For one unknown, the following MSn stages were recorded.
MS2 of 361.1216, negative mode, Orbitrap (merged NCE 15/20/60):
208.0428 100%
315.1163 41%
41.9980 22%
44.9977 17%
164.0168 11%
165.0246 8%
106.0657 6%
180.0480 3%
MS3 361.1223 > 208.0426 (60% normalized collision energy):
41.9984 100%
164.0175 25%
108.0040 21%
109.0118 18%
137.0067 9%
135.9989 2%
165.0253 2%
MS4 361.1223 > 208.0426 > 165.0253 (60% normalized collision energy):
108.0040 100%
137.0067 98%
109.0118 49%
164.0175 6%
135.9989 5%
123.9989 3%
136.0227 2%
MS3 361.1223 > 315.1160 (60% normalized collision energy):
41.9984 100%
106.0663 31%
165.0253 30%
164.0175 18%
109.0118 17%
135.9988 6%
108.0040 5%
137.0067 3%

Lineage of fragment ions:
C18H21N2O4S- -(C8H11NO2)-> C10H10NO2S- -(C2H3O)-> C8H7NOS-
C18H21N2O4S- -(CH2O2)-> C17H19N2O2S-
Which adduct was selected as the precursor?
[M+HCOO]-
What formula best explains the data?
C17H20N2O2S
Predicted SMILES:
CSc1ccc(C(O)CNC(=O)Nc2ccccc2C)cc1
